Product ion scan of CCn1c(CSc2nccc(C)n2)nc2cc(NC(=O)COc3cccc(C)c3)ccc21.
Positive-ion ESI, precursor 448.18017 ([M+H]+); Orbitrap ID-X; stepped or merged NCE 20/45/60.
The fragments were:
  121.06468  5 C8H9O+
  159.07893  14 C9H9N3+
  160.08682  6 C9H10N3+
  173.07113  5 C10H9N2O+
  174.10255  6 C10H12N3+
  175.11045  9 C10H13N3+
  186.10246  13 C11H12N3+
  187.07394  21 C10H9N3O+
  187.11043  14 C11H13N3+
  188.11813  5 C11H14N3+
  200.08162  6 C11H10N3O+
  214.09762  11 C12H12N3O+
  215.10538  10
  280.11897  4
  295.13188  14 C17H17N3O2+
  308.14942  6
  322.15501  58 C19H20N3O2+
  387.16851  4
  415.19992  11
  448.17984  100 C24H26N5O2S+
